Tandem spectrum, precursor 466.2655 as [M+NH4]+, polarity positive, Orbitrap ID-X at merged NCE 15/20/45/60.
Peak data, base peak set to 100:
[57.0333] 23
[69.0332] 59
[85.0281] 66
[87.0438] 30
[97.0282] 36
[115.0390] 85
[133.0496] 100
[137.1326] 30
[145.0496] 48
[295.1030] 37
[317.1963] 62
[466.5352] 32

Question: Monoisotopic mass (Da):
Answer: 448.2308
Question: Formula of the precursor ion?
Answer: C21H40NO10+
Question: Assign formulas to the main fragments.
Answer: 317.1963 C16H29O6+, 295.1030 C11H19O9+, 145.0496 C6H9O4+, 133.0496 C5H9O4+, 115.0390 C5H7O3+, 97.0282 C5H5O2+, 85.0281 C4H5O2+, 69.0332 C4H5O+
Question: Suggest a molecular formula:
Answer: C21H36O10
Question: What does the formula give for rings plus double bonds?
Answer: 4
Question: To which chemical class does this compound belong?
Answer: Terpene glycosides
Question: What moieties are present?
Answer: alcohol, glycoside
Question: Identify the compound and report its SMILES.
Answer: CC1(C)C2CCC(COC3OC(COC4OCC(O)(CO)C4O)C(O)C(O)C3O)C1C2
